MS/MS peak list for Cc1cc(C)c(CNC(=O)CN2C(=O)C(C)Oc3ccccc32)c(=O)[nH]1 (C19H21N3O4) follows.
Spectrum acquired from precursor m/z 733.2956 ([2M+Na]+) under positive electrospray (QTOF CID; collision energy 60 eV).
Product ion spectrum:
mz,intensity,formula
158.0580,27,C8H9NNaO+
175.0839,5,C8H12N2NaO+
243.0745,3,C11H12N2NaO3+
378.1434,100,C19H21N3NaO4+
Ion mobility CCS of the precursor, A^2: 260.6
